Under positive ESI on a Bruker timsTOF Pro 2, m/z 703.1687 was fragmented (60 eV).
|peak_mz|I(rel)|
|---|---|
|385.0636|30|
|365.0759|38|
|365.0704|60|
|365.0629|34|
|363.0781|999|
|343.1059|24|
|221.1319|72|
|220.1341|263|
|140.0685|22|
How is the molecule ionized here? [2M+Na]+
What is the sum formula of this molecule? C15H17FN2O4S
Structure, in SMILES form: Cc1oc(C)c(S(N)(=O)=O)c1C(=O)NCCc1ccc(F)cc1
Can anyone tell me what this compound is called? N-[2-(4-fluorophenyl)ethyl]-2,5-dimethyl-4-sulfamoylfuran-3-carboxamide
